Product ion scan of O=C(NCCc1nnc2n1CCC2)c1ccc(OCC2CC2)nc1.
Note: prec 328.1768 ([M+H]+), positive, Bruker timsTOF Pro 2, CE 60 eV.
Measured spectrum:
above 30% of base peak: 122.0243 [C6H4NO2+] 136.0879 [C7H10N3+]
5-30%: 94.0293 [C5H4NO+] 108.0561 [C5H6N3+] 124.0871 [C6H10N3+]
below 5%: 66.0340 [C4H4N+] 83.0608 153.1141 [C7H13N4+]
CCS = 190.4
